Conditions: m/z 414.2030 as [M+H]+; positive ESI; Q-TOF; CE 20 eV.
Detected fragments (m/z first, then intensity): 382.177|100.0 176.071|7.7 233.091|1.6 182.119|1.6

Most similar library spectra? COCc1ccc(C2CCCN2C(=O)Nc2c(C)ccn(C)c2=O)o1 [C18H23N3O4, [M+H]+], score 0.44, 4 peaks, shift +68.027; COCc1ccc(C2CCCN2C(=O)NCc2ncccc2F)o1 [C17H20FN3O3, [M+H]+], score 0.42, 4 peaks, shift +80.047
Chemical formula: C22H27N3O5
Which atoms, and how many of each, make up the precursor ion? C22H28N3O5+
How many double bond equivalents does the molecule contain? 11
Structure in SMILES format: CCCc1c(C(=O)Nc2ccc(OC)c(N3CCCC3=O)c2)[nH]c(C)c1C(=O)OC
